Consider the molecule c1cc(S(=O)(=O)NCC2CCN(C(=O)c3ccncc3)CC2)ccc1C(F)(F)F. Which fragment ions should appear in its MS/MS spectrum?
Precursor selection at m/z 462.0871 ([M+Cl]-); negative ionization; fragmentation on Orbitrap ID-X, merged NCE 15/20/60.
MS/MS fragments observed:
160.0366, 999;
426.1089, 921 C19H19F3N3O3S-;
223.9981, 327;
64.9695, 163 HO2S-;
208.9874, 152;
121.0397, 93 C6H5N2O-;
161.0206, 80;
378.1232, 74;
377.1207, 56 C18H20FN3O3S-;
201.1019, 51 C12H13N2O-;
41.9979, 51 CNO-;
145.0258, 48;
263.0923, 35;
63.9617, 33 O2S-;
189.1019, 32 C11H13N2O-;
264.0959, 28
